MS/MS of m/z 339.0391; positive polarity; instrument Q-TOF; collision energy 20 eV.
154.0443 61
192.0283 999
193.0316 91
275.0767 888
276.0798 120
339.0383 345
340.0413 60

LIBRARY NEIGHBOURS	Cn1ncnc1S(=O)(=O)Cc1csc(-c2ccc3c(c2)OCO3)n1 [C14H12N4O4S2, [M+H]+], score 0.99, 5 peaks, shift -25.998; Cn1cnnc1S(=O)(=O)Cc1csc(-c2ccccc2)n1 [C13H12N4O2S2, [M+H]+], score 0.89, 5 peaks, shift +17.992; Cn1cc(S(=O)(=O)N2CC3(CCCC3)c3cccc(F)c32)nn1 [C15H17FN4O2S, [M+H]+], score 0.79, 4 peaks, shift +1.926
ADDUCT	[M+H]+
FORMULA	C13H11FN4O2S2
SMILES	Cn1ncnc1S(=O)(=O)Cc1csc(-c2ccccc2F)n1
